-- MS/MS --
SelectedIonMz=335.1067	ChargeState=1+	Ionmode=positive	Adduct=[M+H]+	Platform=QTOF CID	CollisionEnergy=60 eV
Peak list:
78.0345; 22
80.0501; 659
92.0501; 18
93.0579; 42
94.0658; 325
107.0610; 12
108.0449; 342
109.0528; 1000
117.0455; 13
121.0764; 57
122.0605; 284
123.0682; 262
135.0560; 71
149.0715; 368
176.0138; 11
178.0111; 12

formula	C16H18N2O4S
name	1-(2-methoxy-5-methylbenzenesulfonyl)-6-methyl-1H,2H,3H-pyrido[2,3-b][1,4]oxazine
smiles	c1c(C)ccc(OC)c1S(=O)(=O)N1CCOc2nc(C)ccc21
